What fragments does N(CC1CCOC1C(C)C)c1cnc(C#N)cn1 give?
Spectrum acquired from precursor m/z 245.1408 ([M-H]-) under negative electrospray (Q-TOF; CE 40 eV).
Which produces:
| Product m/z | intensity | annotation |
| :--- | :--- | :--- |
| 65.0158 | 4 |  |
| 92.0260 | 22 | C4H2N3- |
| 117.0208 | 12 | C5HN4- |
| 119.0364 | 100 | C5H3N4- |
| 132.0440 | 38 |  |
| 245.1390 | 8 | C13H17N4O- |
CCS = 161.0
